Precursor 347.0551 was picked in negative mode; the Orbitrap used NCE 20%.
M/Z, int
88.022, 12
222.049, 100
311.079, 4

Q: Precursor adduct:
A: [M+Cl]-
Q: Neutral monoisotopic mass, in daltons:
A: 312.0856
Q: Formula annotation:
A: C13H14F2N4OS
Q: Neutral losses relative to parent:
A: ClH (hydrogen chloride) to 311.079
Q: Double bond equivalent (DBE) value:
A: 8
Q: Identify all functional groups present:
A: alcohol, benzene ring, aryl fluoride
Q: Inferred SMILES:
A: c1ncnn1CC(O)(c1cc(F)ccc1F)C(C)C(N)=S
